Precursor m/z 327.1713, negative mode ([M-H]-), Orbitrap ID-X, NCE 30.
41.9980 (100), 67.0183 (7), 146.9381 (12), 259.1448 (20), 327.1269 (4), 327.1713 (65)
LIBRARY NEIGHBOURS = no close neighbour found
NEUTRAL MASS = 328.1787
FORMULA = C19H24N2O3
PRECURSOR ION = C19H23N2O3-
DIAGNOSTIC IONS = 41.9980 = cyanate
SMILES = CC(C)(C)c1ccc(C(=O)NCCCNC(=O)c2ccco2)cc1
